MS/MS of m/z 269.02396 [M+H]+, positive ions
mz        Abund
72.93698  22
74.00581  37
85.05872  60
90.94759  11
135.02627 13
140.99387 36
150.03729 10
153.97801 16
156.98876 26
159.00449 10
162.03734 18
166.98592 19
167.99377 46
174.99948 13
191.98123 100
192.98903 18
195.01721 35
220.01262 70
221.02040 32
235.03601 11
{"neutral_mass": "268.0163", "formula": "C11H12N2S3", "precursor_ion": "C11H13N2S3+", "fragments": "221.02040 C10H9N2S2+; 220.01262 C10H8N2S2+; 192.98903 C8H5N2S2+; 191.98123 C8H4N2S2+", "rdbe": "7", "groups": "thioether, thiophene, pyrimidine", "smiles": "CSc1nc2sc3c(c2c(=S)[nH]1)CCCC3", "instrument": "Orbitrap ID-X", "collision_energy": "NCE 60"}
